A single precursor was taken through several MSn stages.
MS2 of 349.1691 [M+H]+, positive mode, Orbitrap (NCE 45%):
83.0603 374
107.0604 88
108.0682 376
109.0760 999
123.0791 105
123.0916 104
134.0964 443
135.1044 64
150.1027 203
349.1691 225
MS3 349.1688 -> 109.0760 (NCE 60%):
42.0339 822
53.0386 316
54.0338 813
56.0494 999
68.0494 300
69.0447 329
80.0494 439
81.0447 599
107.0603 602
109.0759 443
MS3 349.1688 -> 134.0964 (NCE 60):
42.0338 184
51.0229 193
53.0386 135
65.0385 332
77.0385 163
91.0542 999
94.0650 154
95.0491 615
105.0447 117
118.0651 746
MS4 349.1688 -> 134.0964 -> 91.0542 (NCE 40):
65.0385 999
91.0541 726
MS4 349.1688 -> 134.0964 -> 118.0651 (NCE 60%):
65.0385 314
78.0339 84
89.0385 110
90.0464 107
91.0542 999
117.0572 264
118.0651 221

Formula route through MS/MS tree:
C17H25N4O2S+ -(C11H16N2O2S)-> C6H9N2+
C17H25N4O2S+ -(C8H13N3O2S)-> C9H12N+ -(C2H5N)-> C7H7+
C17H25N4O2S+ -(C8H13N3O2S)-> C9H12N+ -(CH4)-> C8H8N+
{"formula": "C17H24N4O2S", "smiles": "O=S(=O)(c1ccc(C)c(N(C)C)c1)N1CCC(c2nccn2C)C1"}
